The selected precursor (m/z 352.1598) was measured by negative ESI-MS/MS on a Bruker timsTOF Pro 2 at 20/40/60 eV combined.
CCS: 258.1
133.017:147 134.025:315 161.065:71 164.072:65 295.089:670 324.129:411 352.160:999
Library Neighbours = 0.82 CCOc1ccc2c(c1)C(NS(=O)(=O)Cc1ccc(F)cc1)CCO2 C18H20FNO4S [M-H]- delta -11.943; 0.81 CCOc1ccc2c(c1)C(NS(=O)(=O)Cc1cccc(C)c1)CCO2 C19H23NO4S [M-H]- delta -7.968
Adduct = [M-H]-
Neutral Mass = 353.1661
Formula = C18H27NO4S
Fragments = 324.129 C16H22NO4S-, 295.089 C14H17NO4S-, 164.072 C9H10NO2-, 161.065 C7H13O2S-
Groups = sulfonamide; benzene ring
Smiles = CCOc1ccc2c(c1)C(NS(=O)(=O)CC1CCCCC1)CCO2
